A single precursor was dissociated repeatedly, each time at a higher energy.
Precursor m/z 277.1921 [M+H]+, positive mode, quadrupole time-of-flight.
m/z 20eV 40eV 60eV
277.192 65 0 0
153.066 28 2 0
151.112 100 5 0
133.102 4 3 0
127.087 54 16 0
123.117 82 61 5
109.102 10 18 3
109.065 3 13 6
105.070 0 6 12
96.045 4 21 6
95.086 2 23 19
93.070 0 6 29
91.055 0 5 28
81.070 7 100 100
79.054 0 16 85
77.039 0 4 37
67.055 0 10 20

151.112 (C10H15O+) is most intense at low collision energy but is overtaken by 81.070 (C6H9+) at high collision energy.
Formula	C16H24N2O2
Smiles	CC(C)=CC1C(C(=O)N(C)Cc2cc(C)on2)C1(C)C
